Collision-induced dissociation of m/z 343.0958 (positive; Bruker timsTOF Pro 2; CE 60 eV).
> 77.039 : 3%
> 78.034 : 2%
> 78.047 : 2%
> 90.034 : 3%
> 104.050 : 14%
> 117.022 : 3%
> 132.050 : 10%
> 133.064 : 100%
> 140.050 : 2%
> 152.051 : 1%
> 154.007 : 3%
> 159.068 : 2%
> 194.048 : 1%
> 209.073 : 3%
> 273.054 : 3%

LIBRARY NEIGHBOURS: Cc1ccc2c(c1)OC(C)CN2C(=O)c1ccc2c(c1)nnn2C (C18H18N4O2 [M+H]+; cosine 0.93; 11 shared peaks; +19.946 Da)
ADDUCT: [M+H]+
CANDIDATE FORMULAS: C17H15ClN4O2 (+0.5 ppm), C19H15FO5 (-5.3 ppm), C13H23ClO6S (-5.4 ppm), C10H17F2N4O5P (-5.7 ppm); 103 CHNOPSFCl formulas within 10 ppm
FORMULA: C17H15ClN4O2
FRAGMENTS: 154.007 C7H5ClNO+; 133.064 C9H9O+; 104.050 C7H6N+
SMILES: CC1CN(C(=O)c2ccc3c(c2)nnn3C)c2cc(Cl)ccc2O1
NAME: 6-chloro-2-methyl-4-(1-methyl-1H-1,2,3-benzotriazole-5-carbonyl)-3,4-dihydro-2H-1,4-benzoxazine
